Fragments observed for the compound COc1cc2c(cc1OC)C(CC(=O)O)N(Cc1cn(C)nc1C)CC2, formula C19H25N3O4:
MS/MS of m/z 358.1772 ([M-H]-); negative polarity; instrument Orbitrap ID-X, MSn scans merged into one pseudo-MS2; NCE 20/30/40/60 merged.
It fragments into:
41.003:5 "C2HO-"
68.998:6 "C3HO2-"
81.035:3
119.050:9 "C8H7O-"
121.030:40 "C7H5O2-"
146.037:30 "C9H6O2-"
147.045:100 "C9H7O2-"
149.024:78
162.069:43 "C10H10O2-"
164.048:4 "C9H8O3-"
177.092:10 "C11H13O2-"
358.177:35 "C19H24N3O4-"
